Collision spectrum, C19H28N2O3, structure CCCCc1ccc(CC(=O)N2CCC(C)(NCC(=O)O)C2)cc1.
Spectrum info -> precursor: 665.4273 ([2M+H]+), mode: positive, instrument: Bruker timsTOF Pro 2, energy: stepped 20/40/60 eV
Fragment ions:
84.080 37 C5H10N+
147.113 2
159.117 3 C12H15+
233.129 2 C13H17N2O2+
258.185 22 C17H24NO+
333.218 100 C19H29N2O3+
